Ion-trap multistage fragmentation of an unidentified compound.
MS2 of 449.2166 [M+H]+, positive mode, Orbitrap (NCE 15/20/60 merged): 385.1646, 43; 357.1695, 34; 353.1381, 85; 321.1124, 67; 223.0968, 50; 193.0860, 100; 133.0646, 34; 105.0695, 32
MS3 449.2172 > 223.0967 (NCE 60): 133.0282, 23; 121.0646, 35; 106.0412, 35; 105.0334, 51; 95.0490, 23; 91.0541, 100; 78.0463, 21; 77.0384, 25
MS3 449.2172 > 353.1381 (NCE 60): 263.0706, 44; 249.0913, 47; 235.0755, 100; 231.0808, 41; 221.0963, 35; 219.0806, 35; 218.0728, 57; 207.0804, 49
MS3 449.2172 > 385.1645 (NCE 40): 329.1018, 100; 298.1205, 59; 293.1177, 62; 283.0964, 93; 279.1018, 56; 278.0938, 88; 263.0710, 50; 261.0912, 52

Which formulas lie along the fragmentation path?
C24H33O8+ -(C12H18O4)-> C12H15O4+
C24H33O8+ -(C3H12O3)-> C21H21O5+
C24H33O8+ -(C2H8O2)-> C22H25O6+
{"formula": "C24H32O8", "np_class": "Shikimates and Phenylpropanoids > Lignans > Neolignans", "smiles": "C=CCC12C=C(OC)C(=O)C(OC)(OC)C1C1C(C=CC)=CC2(OC)C(=O)C1(OC)OC", "name": "Isoasatone A", "main_genus": "Asarum"}
